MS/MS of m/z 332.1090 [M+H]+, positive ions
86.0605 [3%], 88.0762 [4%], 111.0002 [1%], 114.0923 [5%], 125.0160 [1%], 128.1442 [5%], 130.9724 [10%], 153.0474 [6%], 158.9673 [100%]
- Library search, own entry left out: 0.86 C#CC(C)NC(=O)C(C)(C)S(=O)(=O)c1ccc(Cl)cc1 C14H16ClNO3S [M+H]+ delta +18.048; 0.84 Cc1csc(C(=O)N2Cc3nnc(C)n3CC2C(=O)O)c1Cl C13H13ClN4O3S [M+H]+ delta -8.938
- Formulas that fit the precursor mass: C15H22ClNO3S (+2.5 ppm), C11H21ClF2N3O2P (-3.2 ppm), C15H16F3NO4 (-4.3 ppm); 64 CHNOPSFCl formulas within 10 ppm
- Which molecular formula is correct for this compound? C15H22ClNO3S
- For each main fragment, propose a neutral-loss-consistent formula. 158.9673 C6H4ClOS+, 130.9724 C5H4ClS+, 114.0923 C6H12NO+
- SMILES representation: CC(C)C(C)NC(=O)C(C)(C)S(=O)(=O)c1ccc(Cl)cc1
- Compound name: 2-(4-chlorobenzenesulfonyl)-2-methyl-N-(3-methylbutan-2-yl)propanamide
- Which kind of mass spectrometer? Bruker timsTOF Pro 2
- CE: 40 eV
- Collision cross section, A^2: 172.9
